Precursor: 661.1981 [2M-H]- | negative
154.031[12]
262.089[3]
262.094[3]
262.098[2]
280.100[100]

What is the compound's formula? C15H16F3NO4. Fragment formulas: 280.100 C14H15FNO4-; 154.031 C7H5FNO2-. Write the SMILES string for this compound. O=C(NC1CCC(C(=O)O)CC1)c1ccc(F)cc1OC(F)F. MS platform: Bruker timsTOF Pro 2. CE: 60 eV. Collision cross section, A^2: 249.6.
